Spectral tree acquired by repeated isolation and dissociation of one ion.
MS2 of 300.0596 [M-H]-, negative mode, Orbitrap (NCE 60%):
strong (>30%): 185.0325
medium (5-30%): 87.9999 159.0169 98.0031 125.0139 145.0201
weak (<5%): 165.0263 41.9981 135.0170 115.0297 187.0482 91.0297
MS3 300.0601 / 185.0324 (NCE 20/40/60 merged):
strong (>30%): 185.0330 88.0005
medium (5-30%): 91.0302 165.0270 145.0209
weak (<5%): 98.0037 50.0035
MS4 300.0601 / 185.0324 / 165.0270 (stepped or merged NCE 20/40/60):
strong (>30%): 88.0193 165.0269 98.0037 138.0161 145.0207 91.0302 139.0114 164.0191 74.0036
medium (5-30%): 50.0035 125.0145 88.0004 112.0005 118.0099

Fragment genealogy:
C12H9F3N3O3-, minus C4H5NO3 gives C8H4F3N2-, minus FH gives C8H3F2N2-
{"formula": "C12H10F3N3O3", "smiles": "CC(NC(=O)c1ccn2cc(C(F)(F)F)nc2c1)C(=O)O"}
